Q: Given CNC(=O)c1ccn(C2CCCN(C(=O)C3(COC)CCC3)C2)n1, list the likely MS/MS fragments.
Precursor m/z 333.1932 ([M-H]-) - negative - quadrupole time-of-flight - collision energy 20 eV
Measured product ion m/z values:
WEAK (≤ 5 %):
208.1338 [C12H18NO2-] / 249.1600
MEDIUM (5–30 %):
67.0301 [C3H3N2-] / 142.0873 [C7H12NO2-] / 190.0984 [C10H12N3O-]
STRONG (> 30 %):
124.0510 [C5H6N3O-] / 276.1713 [C15H22N3O2-] / 333.1929 [C17H25N4O3-]
CCS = 180.7
